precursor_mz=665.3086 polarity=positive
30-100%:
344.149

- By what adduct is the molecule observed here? [2M+Na]+
- What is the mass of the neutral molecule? 321.1590
- Which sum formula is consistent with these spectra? C18H19N5O
- Peak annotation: 344.149 C18H19N5NaO+
- What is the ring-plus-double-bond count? 12
- Which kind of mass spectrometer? Bruker timsTOF Pro 2
- CE: 40 eV
- Collision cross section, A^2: 256.3
